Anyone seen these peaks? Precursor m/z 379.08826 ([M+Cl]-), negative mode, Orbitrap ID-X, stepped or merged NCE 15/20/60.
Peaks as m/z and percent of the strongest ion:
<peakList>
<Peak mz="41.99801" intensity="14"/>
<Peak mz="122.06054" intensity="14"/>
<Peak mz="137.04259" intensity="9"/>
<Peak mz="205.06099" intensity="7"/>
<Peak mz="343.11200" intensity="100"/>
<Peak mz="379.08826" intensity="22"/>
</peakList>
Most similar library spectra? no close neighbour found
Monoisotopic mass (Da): 344.1195
Which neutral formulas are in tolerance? C15H18F2N2O5 (+1.4 ppm), C18H20N2O3S (-1.8 ppm), C12H23Cl2FN4O2 (+1.9 ppm), C9H22FN6O3PS (-2.1 ppm), C11H26ClN4O2PS (-4.1 ppm); 41 CHNOPSFCl formulas within 5 ppm
Provide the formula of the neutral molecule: C18H20N2O3S
Which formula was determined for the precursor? C18H20ClN2O3S-
Fragment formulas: 343.11200 C18H19N2O3S-, 122.06054 C7H8NO-, 41.99801 CNO-
Observed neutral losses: ClH (hydrogen chloride) to 343.11200
Suggested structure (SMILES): COc1cccc(NC(=O)CNC(=O)c2cc3c(s2)CCCC3)c1
